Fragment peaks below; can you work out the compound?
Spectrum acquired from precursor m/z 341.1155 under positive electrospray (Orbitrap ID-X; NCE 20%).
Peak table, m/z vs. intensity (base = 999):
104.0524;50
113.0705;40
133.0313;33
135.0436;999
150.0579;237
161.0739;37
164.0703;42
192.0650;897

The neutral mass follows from [M+H]+ as 341.1155 - 1.0073 = 340.1082 Da.
Within 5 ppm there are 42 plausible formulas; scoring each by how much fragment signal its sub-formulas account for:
C9H21N6O4PS -0.1 ppm, 100%
C15H20N2O5S -3.1 ppm, 100%
C13H14F2N6O3 -3.9 ppm, 96%
Equal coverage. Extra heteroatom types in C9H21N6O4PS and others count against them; C15H20N2O5S stands (-3.1 ppm, RDBE 7).
Annotated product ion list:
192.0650 C10H10NO3+, loss of C5H11NO2S
164.0703 C9H10NO2+, loss of C6H11NO3S
150.0579 C5H12NO2S+, loss of C10H9NO3
135.0436 C8H7O2+, loss of C7H14N2O3S; methylenedioxybenzyl or methoxybenzoyl
104.0524 C4H10NS+, loss of C11H11NO5
The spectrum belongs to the C15H20N2O5S compound O=C(NCC(=O)NC(CCSC)C(=O)O)c1ccc(OC)cc1.
